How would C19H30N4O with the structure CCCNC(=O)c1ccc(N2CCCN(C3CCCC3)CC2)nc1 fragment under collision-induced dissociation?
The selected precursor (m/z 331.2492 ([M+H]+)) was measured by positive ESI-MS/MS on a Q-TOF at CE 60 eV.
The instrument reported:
(78.035, 266) [C5H4N+]
(105.046, 75) [C6H5N2+]
(106.029, 144) [C6H4NO+]
(107.061, 216) [C6H7N2+]
(121.040, 174) [C6H5N2O+]
(133.040, 193) [C7H5N2O+]
(133.077, 81) [C8H9N2+]
(134.084, 82) [C8H10N2+]
(135.056, 365) [C7H7N2O+]
(135.092, 83) [C8H11N2+]
(150.067, 241) [C7H8N3O+]
(163.087, 179) [C9H11N2O+]
(190.098, 76) [C10H12N3O+]
(192.114, 1000) [C10H14N3O+]
(204.114, 88) [C11H14N3O+]
(220.145, 182) [C12H18N3O+]
